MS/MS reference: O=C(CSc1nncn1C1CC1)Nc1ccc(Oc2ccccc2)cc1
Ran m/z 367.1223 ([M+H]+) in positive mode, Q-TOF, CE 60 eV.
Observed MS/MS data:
TALL: [104.0498 [C7H6N+], 105.0574 [C7H7N+], 132.0448 [C8H6NO+], 133.0523, 141.0702 [C11H9+], 154.0434 [C6H8N3S+], 196.0768 [C13H10NO+]]
MEDIUM: [100.0221]
Ion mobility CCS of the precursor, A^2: 194.3
